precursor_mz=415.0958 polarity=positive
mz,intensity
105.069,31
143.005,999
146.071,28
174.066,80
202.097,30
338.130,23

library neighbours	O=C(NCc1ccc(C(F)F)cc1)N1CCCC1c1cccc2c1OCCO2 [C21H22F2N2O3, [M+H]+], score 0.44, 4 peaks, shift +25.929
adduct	[M+H]+
candidate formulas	C10H14ClF3N10O3 (-1.4 ppm), C20H16ClFN4O3 (-2.3 ppm), C14H20ClF5O6 (+4.0 ppm), C14H19F4N4O2PS (-4.2 ppm), C15H19ClF4N4OS (-4.6 ppm); 129 CHNOPSFCl formulas within 5 ppm
formula	C20H16ClFN4O3
smiles	c1cc(OCC)ccc1-n1ccn2c(=O)n(Cc3c(F)cccc3Cl)nc2c1=O
instrument	Orbitrap ID-X
collision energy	NCE 45%
